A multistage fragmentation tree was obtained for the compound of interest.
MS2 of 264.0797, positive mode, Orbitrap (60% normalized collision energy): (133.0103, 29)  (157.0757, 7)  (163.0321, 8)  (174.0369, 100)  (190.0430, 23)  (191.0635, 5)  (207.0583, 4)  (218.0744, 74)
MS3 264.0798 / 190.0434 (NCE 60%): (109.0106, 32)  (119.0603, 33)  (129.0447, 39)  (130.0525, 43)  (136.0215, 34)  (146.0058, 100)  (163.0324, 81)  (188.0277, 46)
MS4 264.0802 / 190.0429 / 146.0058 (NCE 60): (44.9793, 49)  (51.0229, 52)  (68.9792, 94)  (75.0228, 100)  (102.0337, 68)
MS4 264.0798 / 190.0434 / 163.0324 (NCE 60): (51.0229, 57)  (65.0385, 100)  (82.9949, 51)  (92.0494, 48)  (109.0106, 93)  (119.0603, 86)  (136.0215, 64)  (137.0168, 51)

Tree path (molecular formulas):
C12H14N3O2S+, minus C3H6O2 gives C9H8N3S+, minus CH4N2 gives C8H4NS+
C12H14N3O2S+, minus C3H6O2 gives C9H8N3S+, minus CHN gives C8H7N2S+
Note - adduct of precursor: [M+H]+. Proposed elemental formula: C12H13N3O2S. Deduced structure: O=C(O)CNc1ncnc2sc3c(c12)CCCC3.
